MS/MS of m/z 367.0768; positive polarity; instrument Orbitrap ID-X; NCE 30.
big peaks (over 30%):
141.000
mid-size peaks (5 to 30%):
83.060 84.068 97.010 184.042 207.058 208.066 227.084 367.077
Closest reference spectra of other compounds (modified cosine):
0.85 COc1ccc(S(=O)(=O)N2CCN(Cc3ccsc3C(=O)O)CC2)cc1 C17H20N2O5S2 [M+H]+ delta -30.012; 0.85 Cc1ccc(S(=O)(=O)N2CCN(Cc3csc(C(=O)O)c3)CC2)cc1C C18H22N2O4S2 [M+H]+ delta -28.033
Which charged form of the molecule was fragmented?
[M+H]+
Formula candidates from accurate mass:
C16H12F6O3 (+1.3 ppm), C16H18N2O4S2 (-3.5 ppm), C10H17F3N2O7S (-3.6 ppm); 79 CHNOPSFCl formulas within 5 ppm
Formula:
C16H18N2O4S2
What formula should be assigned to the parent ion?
C16H19N2O4S2+
Proposed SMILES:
OC(=O)c1sccc1CN1CCN(S(=O)(=O)c2ccccc2)CC1
Can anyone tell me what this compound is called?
3-{[4-(benzenesulfonyl)piperazin-1-yl]methyl}thiophene-2-carboxylic acid
